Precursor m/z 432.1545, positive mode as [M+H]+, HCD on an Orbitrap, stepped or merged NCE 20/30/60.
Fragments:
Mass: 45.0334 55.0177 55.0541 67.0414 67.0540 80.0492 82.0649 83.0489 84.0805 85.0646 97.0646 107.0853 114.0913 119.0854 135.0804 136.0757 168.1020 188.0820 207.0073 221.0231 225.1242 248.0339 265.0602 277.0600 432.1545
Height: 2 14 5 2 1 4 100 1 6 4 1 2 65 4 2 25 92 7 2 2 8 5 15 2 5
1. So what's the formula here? C19H22ClN7O3
2. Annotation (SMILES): C=CC(=O)N1CC(COc2nc(Nc3cnn(C)c3)nc3[nH]cc(Cl)c23)C(OC)C1
